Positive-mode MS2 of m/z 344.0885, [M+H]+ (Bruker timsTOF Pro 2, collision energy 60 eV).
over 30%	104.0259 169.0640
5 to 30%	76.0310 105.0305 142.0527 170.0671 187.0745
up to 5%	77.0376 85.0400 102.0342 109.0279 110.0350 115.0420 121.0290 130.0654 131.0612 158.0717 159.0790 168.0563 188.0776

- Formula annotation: C14H15F2N3O3S
- Connectivity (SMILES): CC(C)n1nccc1NC(=O)c1ccc(S(=O)(=O)C(F)F)cc1
- Best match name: 4-difluoromethanesulfonyl-N-[1-(propan-2-yl)-1H-pyrazol-5-yl]benzamide
